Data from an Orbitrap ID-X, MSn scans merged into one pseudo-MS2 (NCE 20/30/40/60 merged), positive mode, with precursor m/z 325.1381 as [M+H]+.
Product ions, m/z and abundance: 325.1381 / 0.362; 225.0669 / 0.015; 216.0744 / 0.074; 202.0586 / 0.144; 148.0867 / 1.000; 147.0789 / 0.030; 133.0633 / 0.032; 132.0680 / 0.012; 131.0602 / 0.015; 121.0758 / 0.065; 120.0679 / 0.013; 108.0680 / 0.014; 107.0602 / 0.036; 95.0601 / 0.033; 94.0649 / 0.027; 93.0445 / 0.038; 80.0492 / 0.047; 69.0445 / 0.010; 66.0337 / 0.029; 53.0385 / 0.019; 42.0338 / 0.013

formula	C14H15F3N6
groups	pyrimidine; trifluoromethyl
smiles	Cc1ccc(N2CC(N(C)c3nccc(C(F)(F)F)n3)C2)nn1
